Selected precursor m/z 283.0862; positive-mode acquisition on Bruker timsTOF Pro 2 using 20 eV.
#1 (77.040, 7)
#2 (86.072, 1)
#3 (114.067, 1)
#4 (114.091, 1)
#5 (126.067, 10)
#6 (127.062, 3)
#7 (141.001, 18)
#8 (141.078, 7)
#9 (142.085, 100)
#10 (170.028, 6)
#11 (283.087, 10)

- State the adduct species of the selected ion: [M+H]+
- Formula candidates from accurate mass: C11H14N4O3S (+0.9 ppm), C10H19ClN2O3S (-5.6 ppm), C9H11FN8S (-7.9 ppm), C10H17Cl2FN4 (-8.9 ppm), C13H12F2N2O3 (-9.5 ppm); 36 CHNOPSFCl formulas within 10 ppm
- Which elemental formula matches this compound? C11H14N4O3S
- Contained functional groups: sulfonamide, benzene ring
- Compound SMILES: CN(C)c1noc(CNS(=O)(=O)c2ccccc2)n1
- Identify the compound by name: N-{[3-(dimethylamino)-1,2,4-oxadiazol-5-yl]methyl}benzenesulfonamide
